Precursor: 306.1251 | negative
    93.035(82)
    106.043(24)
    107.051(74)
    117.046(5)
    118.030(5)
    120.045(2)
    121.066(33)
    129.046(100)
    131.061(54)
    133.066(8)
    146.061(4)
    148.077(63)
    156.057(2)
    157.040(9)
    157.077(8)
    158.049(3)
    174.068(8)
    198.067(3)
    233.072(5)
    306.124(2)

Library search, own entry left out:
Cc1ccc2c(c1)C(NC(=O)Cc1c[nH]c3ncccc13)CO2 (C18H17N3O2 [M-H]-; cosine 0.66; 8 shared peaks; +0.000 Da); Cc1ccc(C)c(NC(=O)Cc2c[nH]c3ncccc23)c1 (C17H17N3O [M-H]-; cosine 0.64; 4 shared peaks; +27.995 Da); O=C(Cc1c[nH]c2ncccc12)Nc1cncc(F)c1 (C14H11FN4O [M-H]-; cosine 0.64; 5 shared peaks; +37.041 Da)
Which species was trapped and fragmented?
[M-H]-
Neutral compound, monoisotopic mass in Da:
307.1321
Candidate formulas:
C18H17N3O2 (+1.0 ppm), C13H20F3N3S (-2.0 ppm), C8H15F2N9O2 (+2.3 ppm); 30 CHNOPSFCl formulas within 10 ppm
Formula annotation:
C18H17N3O2
2D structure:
CC1Oc2ccccc2C1NC(=O)Cc1c[nH]c2ncccc12
MS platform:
Bruker timsTOF Pro 2
Which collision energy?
40 eV
Collision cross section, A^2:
173.7
